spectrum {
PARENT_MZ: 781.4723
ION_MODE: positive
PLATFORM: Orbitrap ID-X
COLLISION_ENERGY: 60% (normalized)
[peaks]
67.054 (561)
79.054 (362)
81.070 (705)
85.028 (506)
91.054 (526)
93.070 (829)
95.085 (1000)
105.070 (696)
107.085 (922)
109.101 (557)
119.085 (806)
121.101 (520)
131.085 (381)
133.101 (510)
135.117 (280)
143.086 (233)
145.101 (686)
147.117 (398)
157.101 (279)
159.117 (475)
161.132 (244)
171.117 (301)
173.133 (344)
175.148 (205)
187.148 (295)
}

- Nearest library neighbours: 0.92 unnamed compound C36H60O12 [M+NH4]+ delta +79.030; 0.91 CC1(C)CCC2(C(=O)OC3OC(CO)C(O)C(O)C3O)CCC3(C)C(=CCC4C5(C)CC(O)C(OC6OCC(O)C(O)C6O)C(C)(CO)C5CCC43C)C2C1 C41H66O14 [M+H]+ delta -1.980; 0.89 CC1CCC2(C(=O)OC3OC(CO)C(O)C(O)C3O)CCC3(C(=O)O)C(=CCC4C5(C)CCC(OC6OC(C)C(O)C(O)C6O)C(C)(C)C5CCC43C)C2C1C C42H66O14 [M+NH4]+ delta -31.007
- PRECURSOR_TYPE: [M+H-H2O]+
- Top-ranked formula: C42H70O14
- Interpreted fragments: 107.085 C8H11+, 95.085 C7H11+, 93.070 C7H9+
- What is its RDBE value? 8
- What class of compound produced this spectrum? Lipids and lipid-like molecules > Steroids and steroid derivatives > Steroidal glycosides
- What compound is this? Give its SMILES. C1(O)C(OCC(C)=CCCC(CO)C2CCC3(C)C4CCC5C(C)(C)C(OC6OC(CO)C(O)C(O)C6O)CC(O)C56CC46CCC23C)OC(CO)C(O)C1O
